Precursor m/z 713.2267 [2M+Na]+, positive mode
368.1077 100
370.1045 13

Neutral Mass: 345.1181
Formula: C14H23N3O3S2
Instrument: Bruker timsTOF Pro 2
Collision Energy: 20 eV
Ccs: 253.2
